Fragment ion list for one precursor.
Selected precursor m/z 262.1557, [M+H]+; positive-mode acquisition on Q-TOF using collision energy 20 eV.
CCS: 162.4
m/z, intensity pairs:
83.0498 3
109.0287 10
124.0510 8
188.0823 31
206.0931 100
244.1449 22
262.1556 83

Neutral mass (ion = [M+H]+): 262.1557 - 1.0073 = 261.1484 Da.
Of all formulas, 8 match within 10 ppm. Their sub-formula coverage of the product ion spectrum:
C14H19N3O2 +2.7 ppm, 100%
C12H24NO3P -3.7 ppm, 94%
C13H24ClNO2 -4.3 ppm, 94%
C9H20ClN7 +5.9 ppm, 88%
C7H16FN9O +8.6 ppm, 100%
Candidate C14H19N3O2 preferred (+2.7 ppm, RDBE 7); candidates such as C7H16FN9O achieve the same coverage only with more heteroatom kinds.
Peak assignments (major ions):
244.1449 C14H18N3O+, loss of water (H2O)
206.0931 C10H12N3O2+, loss of C4H8
188.0823 C10H10N3O+, loss of C4H10O
124.0510 C5H6N3O+, loss of C9H14O
109.0287 C6H5O2+, loss of C8H15N3
Annotated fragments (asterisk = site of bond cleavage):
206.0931 *n1nc(NC(=O)c2ccoc2C)cc1C
124.0510 *C(=O)Nc1cc(C)n(*)n1
109.0287 *C(=O)c1ccoc1C
Formula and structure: C14H19N3O2; CCC(C)n1nc(NC(=O)c2ccoc2C)cc1C
